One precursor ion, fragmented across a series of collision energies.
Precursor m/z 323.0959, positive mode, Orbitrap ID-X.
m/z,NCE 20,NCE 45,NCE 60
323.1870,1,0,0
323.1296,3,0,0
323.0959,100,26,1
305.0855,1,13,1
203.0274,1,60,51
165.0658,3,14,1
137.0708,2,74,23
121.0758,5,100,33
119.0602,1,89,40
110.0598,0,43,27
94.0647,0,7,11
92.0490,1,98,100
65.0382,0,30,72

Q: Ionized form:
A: [M+H]+
Q: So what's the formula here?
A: C17H14N4OS
Q: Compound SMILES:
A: O=C(Nc1nc(-c2ccccc2)cs1)c1cc(C2CC2)ncn1
Q: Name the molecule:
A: 6-Cyclopropyl-N-(4-phenyl-1,3-thiazol-2-yl)pyrimidine-4-carboxamide
